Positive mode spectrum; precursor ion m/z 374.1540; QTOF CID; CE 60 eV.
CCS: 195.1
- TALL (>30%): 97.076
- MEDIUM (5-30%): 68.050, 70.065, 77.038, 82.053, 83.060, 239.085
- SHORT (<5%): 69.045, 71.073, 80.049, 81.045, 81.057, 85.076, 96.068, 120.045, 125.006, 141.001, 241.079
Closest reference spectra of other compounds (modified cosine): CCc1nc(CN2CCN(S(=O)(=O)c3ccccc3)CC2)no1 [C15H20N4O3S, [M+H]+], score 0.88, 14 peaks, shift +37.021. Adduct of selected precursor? [M+H]+. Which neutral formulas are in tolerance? C10H25FN7O3PS (+1.6 ppm), C19H23N3O3S (+1.9 ppm), C9H21F6N7S (-4.3 ppm); 87 CHNOPSFCl formulas within 10 ppm. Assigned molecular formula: C19H23N3O3S. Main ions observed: 239.085 C11H15N2O2S+, 97.076 C5H9N2+, 96.068 C5H8N2+, 83.060 C4H7N2+, 82.053 C4H6N2+, 77.038 C6H5+, 70.065 C4H8N+, 68.050 C4H6N+. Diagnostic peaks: 77.038 = phenyl. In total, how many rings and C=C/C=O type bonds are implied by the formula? 10. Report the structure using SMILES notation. O=C(CCN1CCN(S(=O)(=O)c2ccccc2)CC1)Nc1ccccc1.
